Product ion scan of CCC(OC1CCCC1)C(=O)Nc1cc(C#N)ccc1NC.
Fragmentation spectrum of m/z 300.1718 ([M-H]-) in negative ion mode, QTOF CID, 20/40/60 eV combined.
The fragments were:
131.049:37 142.041:11 146.072:34 156.057:7 158.036:4 198.067:6 213.090:4 300.171:100
Collision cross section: 188.3
